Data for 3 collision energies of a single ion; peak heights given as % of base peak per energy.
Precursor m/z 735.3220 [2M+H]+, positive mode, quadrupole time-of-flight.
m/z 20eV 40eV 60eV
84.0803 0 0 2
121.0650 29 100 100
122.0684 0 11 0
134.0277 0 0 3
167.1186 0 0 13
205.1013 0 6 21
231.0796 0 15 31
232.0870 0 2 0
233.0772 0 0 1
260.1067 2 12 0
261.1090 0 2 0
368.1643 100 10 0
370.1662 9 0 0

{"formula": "C17H25N3O4S", "smiles": "COc1ccc(CNC(=O)N2CCC(S(=O)(=O)N3CCCC3)C2)cc1", "name": "N-[(4-methoxyphenyl)methyl]-3-(pyrrolidine-1-sulfonyl)pyrrolidine-1-carboxamide"}
